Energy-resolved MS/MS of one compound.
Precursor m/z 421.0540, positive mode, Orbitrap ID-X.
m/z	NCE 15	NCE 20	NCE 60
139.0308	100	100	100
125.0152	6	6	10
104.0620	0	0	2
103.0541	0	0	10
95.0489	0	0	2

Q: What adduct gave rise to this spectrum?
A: [M+H]+
Q: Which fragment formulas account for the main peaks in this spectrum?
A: 139.0308 C8H8Cl+; 125.0152 C7H6Cl+; 103.0541 C8H7+
Q: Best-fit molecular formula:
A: C20H18Cl2N2O2S
Q: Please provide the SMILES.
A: Cc1cc(Cl)ccc1CN(Cc1ccc(Cl)cc1)Cc1ccc([N+](=O)[O-])s1
